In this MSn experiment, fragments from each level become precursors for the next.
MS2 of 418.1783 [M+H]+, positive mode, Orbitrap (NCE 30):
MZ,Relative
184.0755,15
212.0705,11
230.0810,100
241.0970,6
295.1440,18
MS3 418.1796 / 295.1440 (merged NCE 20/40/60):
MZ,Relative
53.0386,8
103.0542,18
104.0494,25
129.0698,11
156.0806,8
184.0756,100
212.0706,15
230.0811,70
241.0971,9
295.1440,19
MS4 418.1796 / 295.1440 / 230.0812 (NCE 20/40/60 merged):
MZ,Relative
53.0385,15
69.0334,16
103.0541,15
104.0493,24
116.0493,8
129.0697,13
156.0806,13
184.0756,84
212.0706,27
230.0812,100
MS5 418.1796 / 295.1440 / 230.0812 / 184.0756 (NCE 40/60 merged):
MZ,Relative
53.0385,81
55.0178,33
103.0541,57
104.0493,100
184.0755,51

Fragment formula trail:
C21H28N3O4S+, minus C3H9NO2S gives C18H19N2O2+
{"formula": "C21H27N3O4S", "smiles": "CCS(=O)(=O)N(C)C1CCN(C(=O)c2nc(-c3ccccc3)oc2C2CC2)CC1"}
